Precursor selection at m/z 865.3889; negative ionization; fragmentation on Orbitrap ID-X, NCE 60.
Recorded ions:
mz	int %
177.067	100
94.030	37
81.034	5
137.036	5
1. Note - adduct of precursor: [M-H]-
2. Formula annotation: C45H54N8O10
3. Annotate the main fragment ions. 137.036 C6H5N2O2-; 94.030 C5H4NO-
4. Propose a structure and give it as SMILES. CCC1NC(=O)C(NC(=O)c2ncccc2O)C(C)OC(=O)C(c2ccccc2)NC(=O)C2CC(=O)CCN2C(=O)C(Cc2ccc(N(C)C)cc2)N(C)C(=O)C2CCCN2C1=O
5. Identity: Pristinamycin IA
